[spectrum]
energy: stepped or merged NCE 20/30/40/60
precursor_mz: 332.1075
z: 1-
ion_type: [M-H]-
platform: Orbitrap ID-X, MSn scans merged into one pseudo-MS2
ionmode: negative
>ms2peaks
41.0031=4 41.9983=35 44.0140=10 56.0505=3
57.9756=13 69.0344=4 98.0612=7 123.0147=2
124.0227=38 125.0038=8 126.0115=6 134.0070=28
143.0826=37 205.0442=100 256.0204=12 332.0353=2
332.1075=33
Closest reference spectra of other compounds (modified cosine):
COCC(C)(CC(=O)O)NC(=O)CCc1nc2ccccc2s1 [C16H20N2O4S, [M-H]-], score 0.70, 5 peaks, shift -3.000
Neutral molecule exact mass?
333.1147
Formulas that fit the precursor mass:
C16H19N3O3S (+0.2 ppm), C8H21ClFN7O2S (-0.7 ppm), C16H16F5NO (-1.3 ppm), C9H22ClFN5O3P (+4.5 ppm); 35 CHNOPSFCl formulas within 5 ppm
Suggest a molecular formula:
C16H19N3O3S
Annotated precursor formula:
C16H18N3O3S-
Exercise: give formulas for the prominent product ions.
205.0442 C10H9N2OS-, 143.0826 C6H11N2O2-, 41.9983 CNO-
SMILES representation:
NC(=O)C1(O)CCN(C(=O)CCc2nc3ccccc3s2)CC1
